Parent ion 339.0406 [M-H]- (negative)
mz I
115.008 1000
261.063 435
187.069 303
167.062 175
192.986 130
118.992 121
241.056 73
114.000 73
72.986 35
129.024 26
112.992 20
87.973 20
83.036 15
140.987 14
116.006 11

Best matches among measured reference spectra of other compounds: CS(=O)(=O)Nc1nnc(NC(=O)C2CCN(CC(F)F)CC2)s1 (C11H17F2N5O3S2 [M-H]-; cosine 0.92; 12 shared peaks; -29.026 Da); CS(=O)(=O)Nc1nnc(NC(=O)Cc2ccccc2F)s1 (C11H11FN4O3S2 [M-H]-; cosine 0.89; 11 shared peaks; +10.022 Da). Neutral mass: 340.0475. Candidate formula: C10H14F2N4O3S2. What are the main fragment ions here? 261.063 C9H11F2N4OS-, 192.986 C3H5N4O2S2-, 115.008 C2H3N4S-. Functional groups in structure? amide; sulfonamide. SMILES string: CS(=O)(=O)Nc1nnc(NC(=O)C2CCCC(F)(F)C2)s1. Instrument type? Bruker timsTOF Pro 2. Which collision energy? 40 eV. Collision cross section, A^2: 185.5.
